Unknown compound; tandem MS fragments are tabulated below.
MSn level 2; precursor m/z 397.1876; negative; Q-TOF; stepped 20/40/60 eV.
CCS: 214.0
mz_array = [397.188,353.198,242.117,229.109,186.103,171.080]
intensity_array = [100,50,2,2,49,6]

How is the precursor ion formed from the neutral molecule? [M-H]-. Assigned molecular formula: C21H26N4O4. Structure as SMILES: Cc1nn(C)c2nc(C3CC3)cc(C(=O)N3CC(C(=O)O)C(C4CCOC4)C3)c12.
